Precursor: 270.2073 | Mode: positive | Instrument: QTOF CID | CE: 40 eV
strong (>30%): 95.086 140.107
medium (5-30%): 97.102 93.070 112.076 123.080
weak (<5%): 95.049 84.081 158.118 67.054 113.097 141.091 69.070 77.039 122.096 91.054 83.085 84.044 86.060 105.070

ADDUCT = [M+H]+
NEUTRAL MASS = 269.1991
PRECURSOR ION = C15H28NO3+
FRAGMENTS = 140.107 C8H14NO+; 123.080 C8H11O+; 112.076 C6H10NO+; 97.102 C7H13+; 95.086 C7H11+; 95.049 C6H7O+; 93.070 C7H9+
FORMULA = C15H27NO3
RDBE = 3
GROUPS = amide, alcohol
SMILES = CC(C)C1OCCC1C(=O)NC1CCC(CO)CC1
